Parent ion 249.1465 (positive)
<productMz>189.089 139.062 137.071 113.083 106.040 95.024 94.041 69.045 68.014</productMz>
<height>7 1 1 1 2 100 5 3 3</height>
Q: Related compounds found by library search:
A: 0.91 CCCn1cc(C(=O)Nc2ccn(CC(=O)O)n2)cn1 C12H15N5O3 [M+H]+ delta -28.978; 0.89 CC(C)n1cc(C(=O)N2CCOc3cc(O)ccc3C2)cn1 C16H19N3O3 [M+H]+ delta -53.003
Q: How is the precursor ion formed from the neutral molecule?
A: [M+H]+
Q: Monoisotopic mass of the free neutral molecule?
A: 248.1386
Q: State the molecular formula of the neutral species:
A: C11H16N6O
Q: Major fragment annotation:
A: 189.089 C8H9N6+; 95.024 C4H3N2O+; 94.041 C4H4N3+
Q: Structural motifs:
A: amide, pyrazole
Q: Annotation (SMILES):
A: CCCn1cc(C(=O)Nc2nc(C)n(C)n2)cn1
Q: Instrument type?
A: Bruker timsTOF Pro 2
Q: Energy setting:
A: 60 eV
Q: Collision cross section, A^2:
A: 161.4
